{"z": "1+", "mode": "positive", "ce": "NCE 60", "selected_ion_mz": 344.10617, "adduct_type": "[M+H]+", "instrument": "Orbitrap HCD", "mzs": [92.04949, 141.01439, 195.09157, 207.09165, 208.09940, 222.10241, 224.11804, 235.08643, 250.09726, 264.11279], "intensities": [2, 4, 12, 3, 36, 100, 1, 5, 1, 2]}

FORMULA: C17H17N3O3S
RDBE: 11
SMILES: CS(=O)(=O)CC(=O)NCc1ccc(-n2cnc3ccccc32)cc1
